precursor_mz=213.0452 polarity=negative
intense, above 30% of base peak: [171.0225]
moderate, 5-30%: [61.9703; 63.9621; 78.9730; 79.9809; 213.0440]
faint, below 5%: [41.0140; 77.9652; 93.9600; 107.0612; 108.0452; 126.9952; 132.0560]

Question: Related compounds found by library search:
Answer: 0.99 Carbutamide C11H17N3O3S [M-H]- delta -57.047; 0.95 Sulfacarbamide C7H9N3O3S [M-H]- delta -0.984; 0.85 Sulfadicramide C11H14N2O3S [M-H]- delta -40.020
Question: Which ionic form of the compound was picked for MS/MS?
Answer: [M-H]-
Question: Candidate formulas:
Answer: C7H10N4O2S (+0.1 ppm), C5H4F2N8 (-1.0 ppm), C8H16Cl2O2 (-1.2 ppm), C6H12ClFN2O3 (+2.0 ppm), C5H12FN2O4P (+2.8 ppm); 8 CHNOPSFCl formulas within 5 ppm
Question: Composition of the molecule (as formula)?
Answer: C7H10N4O2S
Question: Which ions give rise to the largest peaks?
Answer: 63.9621 O2S-
Question: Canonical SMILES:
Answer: NC(N)=NS(=O)(=O)c1ccc(N)cc1
Question: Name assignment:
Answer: sulfaguanidine
Question: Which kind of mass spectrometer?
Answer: Orbitrap ID-X, MSn scans merged into one pseudo-MS2
Question: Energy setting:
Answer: stepped or merged NCE 20/30/40/60
